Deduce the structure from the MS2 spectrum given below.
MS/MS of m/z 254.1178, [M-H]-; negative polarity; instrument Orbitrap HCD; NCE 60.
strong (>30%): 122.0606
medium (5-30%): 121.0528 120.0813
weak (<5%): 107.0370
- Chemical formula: C16H17NO2
- Molecular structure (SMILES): Cc1ccc(O)c(NC(=O)CCc2ccccc2)c1
